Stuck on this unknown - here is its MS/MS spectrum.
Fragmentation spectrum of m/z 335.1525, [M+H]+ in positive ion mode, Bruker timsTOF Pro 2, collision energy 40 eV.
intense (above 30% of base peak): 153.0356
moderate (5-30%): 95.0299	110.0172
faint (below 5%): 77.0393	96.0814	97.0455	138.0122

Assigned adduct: [M+H]+. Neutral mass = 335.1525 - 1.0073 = 334.1452 Da.
Formula: C16H19FN4O3, +3.3 ppm, RDBE 9 (one of 54 candidates at 10 ppm).
Peak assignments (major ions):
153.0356 C8H6FO2+, loss of C8H14N4O
97.0455 C6H6F+, loss of C10H14N4O3
95.0299 C6H4F+, loss of C10H16N4O3
Match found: C16H19FN4O3 / COc1ccc(F)cc1C(=O)N1CCCC(O)(Cn2ccnn2)C1
